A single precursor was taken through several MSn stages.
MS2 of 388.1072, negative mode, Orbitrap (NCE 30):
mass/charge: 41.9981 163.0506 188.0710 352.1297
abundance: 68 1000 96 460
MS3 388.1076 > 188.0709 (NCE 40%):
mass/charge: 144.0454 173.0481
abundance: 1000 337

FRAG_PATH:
C19H19ClN3O4- -(C8H9ClN2O2)-> C11H10NO2-
Q: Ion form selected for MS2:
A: [M+Cl]-
Q: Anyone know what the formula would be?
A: C19H19N3O4
Q: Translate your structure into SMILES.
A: COc1cccc(N2CC(NC(=O)c3cccc(C(N)=O)c3)CC2=O)c1
